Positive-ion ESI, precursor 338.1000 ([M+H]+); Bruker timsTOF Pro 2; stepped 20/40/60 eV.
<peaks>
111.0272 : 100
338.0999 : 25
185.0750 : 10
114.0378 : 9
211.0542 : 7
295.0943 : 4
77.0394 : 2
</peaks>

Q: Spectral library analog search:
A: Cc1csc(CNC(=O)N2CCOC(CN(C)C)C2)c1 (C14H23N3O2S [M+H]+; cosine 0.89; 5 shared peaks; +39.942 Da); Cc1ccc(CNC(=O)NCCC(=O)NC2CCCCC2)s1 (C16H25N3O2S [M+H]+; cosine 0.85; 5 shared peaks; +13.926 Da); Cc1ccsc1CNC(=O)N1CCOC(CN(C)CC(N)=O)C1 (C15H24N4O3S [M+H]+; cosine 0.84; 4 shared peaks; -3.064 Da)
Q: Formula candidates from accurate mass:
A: C10H22F2NO5PS (+0.9 ppm), C15H19N3O2S2 (+2.5 ppm), C19H15NO5 (-6.8 ppm); 82 CHNOPSFCl formulas within 10 ppm
Q: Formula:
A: C15H19N3O2S2
Q: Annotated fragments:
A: 185.0750 C8H13N2OS+; 114.0378 C5H8NS+; 111.0272 C6H7S+
Q: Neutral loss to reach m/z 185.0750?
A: C7H7NOS
Q: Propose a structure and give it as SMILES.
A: Cc1csc(C2CN(C(=O)NCc3cscc3C)CCO2)n1
